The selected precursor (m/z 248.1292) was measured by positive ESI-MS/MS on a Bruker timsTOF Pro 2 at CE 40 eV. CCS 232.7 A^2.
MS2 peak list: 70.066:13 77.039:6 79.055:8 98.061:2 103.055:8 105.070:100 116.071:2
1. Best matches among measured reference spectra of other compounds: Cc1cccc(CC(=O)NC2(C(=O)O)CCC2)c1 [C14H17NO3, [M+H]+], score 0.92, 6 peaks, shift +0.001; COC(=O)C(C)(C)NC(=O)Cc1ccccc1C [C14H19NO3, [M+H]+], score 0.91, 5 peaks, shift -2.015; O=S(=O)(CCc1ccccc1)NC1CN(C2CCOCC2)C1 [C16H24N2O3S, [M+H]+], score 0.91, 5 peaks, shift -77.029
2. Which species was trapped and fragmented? [M+H]+
3. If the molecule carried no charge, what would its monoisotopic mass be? 247.1208
4. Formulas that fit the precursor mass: C14H17NO3 (+4.4 ppm), C12H14FN5 (-5.7 ppm), C11H21NO3S (-9.3 ppm), C9H17F4NO2 (+9.6 ppm); 9 CHNOPSFCl formulas within 10 ppm
5. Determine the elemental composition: C14H17NO3
6. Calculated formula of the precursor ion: C14H18NO3+
7. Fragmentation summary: 105.070 C8H9+; 79.055 C6H7+; 70.066 C4H8N+
8. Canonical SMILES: Cc1ccc(CC(=O)NC2(C(=O)O)CCC2)cc1
